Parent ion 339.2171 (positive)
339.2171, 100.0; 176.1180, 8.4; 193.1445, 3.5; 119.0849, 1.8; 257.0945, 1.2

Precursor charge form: [M+H]+. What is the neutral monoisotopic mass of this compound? 338.2107. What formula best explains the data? C20H26N4O. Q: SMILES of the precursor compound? CCC(C(=O)NC1CCc2nc(N(C)C)ncc2C1)c1ccccc1. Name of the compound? N-[2-(dimethylamino)-5,6,7,8-tetrahydroquinazolin-6-yl]-2-phenylbutanamide. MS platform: Orbitrap ID-X. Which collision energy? NCE 20%.
